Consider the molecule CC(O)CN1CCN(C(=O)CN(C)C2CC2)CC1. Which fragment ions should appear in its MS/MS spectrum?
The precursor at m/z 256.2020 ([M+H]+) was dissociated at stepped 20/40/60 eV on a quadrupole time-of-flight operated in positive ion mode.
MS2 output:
> 30 % | 84.081, 86.097, 256.202
5–30 % | 112.076, 141.102
≤ 5 % | 82.065, 183.113, 238.192
Collision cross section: 164.5
